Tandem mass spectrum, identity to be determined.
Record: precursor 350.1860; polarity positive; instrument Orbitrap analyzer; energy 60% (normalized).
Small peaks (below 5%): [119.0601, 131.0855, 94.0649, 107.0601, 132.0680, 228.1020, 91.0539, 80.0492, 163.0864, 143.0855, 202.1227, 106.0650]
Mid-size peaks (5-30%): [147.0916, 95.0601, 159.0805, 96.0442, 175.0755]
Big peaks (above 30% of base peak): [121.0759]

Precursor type [M+H]+; M(neutral) = 350.1860 - 1.0073 = 349.1787 Da.
We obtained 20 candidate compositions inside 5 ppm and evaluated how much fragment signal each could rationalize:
C21H23N3O2 -0.9 ppm, 100%
C12H25FN7O2P -1.2 ppm, 100%
C18H24FN3O3 -4.1 ppm, 100%
Tie-break: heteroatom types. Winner C21H23N3O2 (-0.9 ppm, RDBE 12); runner-up C18H24FN3O3 needs more element kinds.
What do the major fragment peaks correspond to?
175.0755 C11H11O2+, loss of C10H13N3
159.0805 C11H11O+, loss of C10H13N3O
147.0916 C9H11N2+, loss of C12H13NO2
131.0855 C10H11+, loss of C11H13N3O2
121.0759 C7H9N2+, loss of C14H15NO2
119.0601 C7H7N2+, loss of C14H17NO2
95.0601 C5H7N2+, loss of C16H17NO2
Cleavage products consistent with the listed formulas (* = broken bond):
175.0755 *c1cc(=O)oc2cc(C)cc(C)c12
147.0916 *CCN(CC*)c1ccccn1
Output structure c1(N2CCN(Cc3cc(=O)oc4cc(C)cc(C)c34)CC2)ccccn1, formula C21H23N3O2.
